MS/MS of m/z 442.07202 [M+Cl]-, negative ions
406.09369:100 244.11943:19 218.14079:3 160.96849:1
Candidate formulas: C20H22FNO3S2 (+0.3 ppm), C17H19Cl2N7O (-0.5 ppm), C18H22ClF3NO2P (-0.6 ppm), C11H25N3O9S2 (-1.5 ppm); 90 CHNOPSFCl formulas within 5 ppm
Top-ranked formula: C17H19Cl2N7O
What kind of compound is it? Pyrazolopyridines
Elucidated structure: Cc1nn(C)c2nc(NNC(=O)Nc3cc(Cl)nc(Cl)c3)cc(C(C)C)c12
Instrument: Orbitrap ID-X
Collision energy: NCE 15
